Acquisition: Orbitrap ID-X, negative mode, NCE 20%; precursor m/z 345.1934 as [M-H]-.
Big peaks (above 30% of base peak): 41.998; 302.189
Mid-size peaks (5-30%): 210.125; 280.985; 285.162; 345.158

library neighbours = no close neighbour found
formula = C18H26N4O3
fragments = 302.189 C17H24N3O2-, 285.162 C17H21N2O2-, 210.125 C10H16N3O2-, 41.998 CNO-
smiles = NC(=O)NC(Cc1ccccc1)C(=O)NCC1CN2CCCC2CO1
